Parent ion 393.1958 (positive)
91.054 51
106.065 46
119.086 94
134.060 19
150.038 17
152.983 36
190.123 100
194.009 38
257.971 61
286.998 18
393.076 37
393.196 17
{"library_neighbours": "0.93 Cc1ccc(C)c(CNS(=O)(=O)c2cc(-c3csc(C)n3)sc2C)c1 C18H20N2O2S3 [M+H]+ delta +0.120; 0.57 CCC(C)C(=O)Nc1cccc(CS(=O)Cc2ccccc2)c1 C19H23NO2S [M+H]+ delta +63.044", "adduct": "[M+H]+", "neutral_mass": "392.1882", "formula": "C19H28N4O3S", "fragments": "190.123 C12H16NO+; 134.060 C8H8NO+; 106.065 C7H8N+; 91.054 C7H7+", "diagnostic_ions": "91.054 = benzyl/tropylium", "name": "N-(BUTAN-2-YL)-4-{[4-(DIMETHYLSULFAMOYL)-3,5-DIMETHYL-1H-PYRAZOL-1-YL]METHYL}BENZAMIDE", "smiles": "CCC(C)NC(=O)c1ccc(Cn2nc(C)c(S(=O)(=O)N(C)C)c2C)cc1", "instrument": "Orbitrap ID-X", "collision_energy": "NCE 20/30/60 merged"}
